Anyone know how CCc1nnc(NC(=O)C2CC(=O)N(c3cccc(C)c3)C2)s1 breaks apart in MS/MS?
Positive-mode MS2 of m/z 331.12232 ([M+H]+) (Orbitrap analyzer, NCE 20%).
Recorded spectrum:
# +++ [>30%]
212.04897
# ++ [5-30%]
120.08073 / 184.05402 / 202.08637 / 331.12228
